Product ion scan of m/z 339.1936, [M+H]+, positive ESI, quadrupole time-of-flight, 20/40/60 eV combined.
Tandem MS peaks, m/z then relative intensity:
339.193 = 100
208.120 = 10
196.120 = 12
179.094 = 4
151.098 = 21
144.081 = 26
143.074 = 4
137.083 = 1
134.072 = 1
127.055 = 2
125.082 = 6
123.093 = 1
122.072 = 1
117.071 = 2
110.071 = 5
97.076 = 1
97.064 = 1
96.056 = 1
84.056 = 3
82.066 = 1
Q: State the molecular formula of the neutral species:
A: C18H22N6O
Q: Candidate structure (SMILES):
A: Cc1nnc2n1CC(C(=O)NCCc1cc3ccccc3[nH]1)N(C)C2
